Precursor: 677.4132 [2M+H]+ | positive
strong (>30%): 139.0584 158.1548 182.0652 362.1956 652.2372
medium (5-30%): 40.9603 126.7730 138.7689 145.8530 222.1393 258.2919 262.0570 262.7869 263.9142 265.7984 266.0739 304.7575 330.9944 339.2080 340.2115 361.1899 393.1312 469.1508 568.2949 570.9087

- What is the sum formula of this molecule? C18H30N2O2S
- Exercise: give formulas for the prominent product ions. 158.1548 C9H20NO+; 139.0584 C8H11S+
- Which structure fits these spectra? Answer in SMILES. Cc1ccc(CC(C)NC(=O)NC2CCOC(C(C)(C)C)C2)s1
- Which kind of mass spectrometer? Bruker timsTOF Pro 2
- Which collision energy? 40 eV
- CCS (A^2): 256.1
